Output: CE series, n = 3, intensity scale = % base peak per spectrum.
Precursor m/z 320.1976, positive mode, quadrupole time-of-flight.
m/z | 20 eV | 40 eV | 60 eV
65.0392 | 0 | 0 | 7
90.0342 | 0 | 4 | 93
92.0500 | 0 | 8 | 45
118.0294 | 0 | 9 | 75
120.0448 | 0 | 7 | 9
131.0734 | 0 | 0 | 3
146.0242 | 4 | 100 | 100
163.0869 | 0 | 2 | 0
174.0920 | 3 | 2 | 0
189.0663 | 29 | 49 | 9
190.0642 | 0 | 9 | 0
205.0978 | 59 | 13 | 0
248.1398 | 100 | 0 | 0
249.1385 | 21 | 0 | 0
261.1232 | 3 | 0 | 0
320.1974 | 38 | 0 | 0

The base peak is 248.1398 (C13H18N3O2+) when the collision energy is low and 146.0242 (C8H4NO2+) when it is high.
Q: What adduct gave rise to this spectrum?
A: [M+H]+
Q: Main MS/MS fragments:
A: 248.1398 C13H18N3O2+; 205.0978 C11H13N2O2+; 189.0663 C10H9N2O2+; 146.0242 C8H4NO2+; 118.0294 C7H4NO+; 92.0500 C6H6N+; 90.0342 C6H4N+
Q: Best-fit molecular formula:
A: C17H25N3O3
Q: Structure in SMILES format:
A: CC(C)NC(=O)Nc1cccc(C(=O)N2CCOCC2(C)C)c1
